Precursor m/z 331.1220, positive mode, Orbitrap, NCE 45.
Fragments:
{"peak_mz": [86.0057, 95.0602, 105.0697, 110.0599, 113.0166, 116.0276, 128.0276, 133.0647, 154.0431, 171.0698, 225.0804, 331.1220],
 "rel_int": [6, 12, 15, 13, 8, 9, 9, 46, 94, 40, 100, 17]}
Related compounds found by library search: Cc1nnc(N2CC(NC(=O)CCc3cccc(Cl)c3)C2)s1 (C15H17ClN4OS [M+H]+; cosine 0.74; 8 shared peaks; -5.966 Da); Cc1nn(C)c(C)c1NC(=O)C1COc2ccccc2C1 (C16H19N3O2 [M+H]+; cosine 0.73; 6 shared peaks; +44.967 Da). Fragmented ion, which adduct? [M+H]+. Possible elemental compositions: C16H18N4O2S (-1.0 ppm), C11H19ClN8S (+1.6 ppm), C17H24Cl2O2 (-1.9 ppm), C12H21ClF2N2O4 (-3.2 ppm), C11H22O11 (-4.5 ppm); 31 CHNOPSFCl formulas within 5 ppm. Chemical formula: C16H18N4O2S. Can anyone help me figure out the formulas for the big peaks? 225.0804 C9H13N4OS+, 171.0698 C6H11N4S+, 154.0431 C6H8N3S+, 133.0647 C9H9O+, 105.0697 C8H9+. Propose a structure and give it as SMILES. Cc1nnc(N2CC(NC(=O)C3CCc4ccccc4O3)C2)s1.
